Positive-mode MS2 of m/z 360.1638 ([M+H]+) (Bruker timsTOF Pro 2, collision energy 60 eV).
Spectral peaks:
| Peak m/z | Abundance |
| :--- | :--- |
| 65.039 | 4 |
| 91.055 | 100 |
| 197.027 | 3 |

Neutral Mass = 359.1555
Formula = C20H25NO3S
Fragments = 91.055 C7H7+, 65.039 C5H5+
Name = N-benzyl-N-(butan-2-yl)-3-methanesulfonyl-4-methylbenzamide
Smiles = CCC(C)N(Cc1ccccc1)C(=O)c1ccc(C)c(S(C)(=O)=O)c1
